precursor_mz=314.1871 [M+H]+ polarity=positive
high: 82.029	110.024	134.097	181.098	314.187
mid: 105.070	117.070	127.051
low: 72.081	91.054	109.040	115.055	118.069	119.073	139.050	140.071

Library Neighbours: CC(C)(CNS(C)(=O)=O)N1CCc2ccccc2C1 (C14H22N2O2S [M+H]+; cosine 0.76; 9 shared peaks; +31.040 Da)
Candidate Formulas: C18H23N3O2 (+2.5 ppm), C15H27ClF3N (+4.5 ppm), C14H29ClFNO3 (-6.9 ppm); 25 CHNOPSFCl formulas within 10 ppm
Formula: C18H23N3O2
Fragments: 181.098 C9H13N2O2+, 134.097 C9H12N+, 127.051 C5H7N2O2+, 110.024 C5H4NO2+, 82.029 C4H4NO+
Diagnostic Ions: 91.054 = benzyl/tropylium
Name: 3-methyl-N-[2-methyl-2-(1,2,3,4-tetrahydroisoquinolin-2-yl)propyl]-1,2-oxazole-5-carboxamide
Smiles: Cc1cc(C(=O)NCC(C)(C)N2CCc3ccccc3C2)on1
Instrument: Bruker timsTOF Pro 2
Collision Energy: 20/40/60 eV combined
Ccs: 177.0
